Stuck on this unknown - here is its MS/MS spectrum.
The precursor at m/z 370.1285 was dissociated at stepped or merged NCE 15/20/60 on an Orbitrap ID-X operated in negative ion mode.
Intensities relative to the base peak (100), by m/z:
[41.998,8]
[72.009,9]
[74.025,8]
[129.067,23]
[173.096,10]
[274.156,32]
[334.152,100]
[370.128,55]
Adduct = [M+Cl]-
Formula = C15H21N5O4
Smiles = C1CN(c2ccc(NC(=O)N3CCOC(C(N)=O)C3)cn2)CCO1
Name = N4-[6-(morpholin-4-yl)pyridin-3-yl]morpholine-2,4-dicarboxamide
